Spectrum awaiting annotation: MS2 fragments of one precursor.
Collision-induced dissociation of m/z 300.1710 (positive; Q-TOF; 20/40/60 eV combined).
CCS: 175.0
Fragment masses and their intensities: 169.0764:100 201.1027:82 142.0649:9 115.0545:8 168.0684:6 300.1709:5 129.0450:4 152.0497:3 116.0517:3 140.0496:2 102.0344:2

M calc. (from [M+H]+): 300.1710 - 1.0073 = 299.1637 Da
10 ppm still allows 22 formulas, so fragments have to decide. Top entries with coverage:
C8H23FN7O2P +0.8 ppm, 90%
C17H21N3O2 +1.2 ppm, 95%
C12H22ClN7 +4.0 ppm, 38%
C10H18FN9O +6.3 ppm, 96%
Parsimony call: C17H21N3O2 (+1.2 ppm, RDBE 9) beats C10H18FN9O, which covers the fragments equally but needs more heteroatom kinds.
Consistent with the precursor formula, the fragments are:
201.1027 C12H13N2O+, loss of C5H9NO
169.0764 C11H9N2+, loss of C6H13NO2
168.0684 C11H8N2+, loss of C6H14NO2
142.0649 C10H8N+, loss of C7H14N2O2
129.0450 C8H5N2+, loss of C9H17NO2
Everything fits 4-[(2S,4S)-4-methoxy-2-(pyrrolidine-1-carbonyl)pyrrolidin-1-yl]benzonitrile, C17H21N3O2, SMILES c1cc(N2CC(OC)CC2C(=O)N2CCCC2)ccc1C#N.
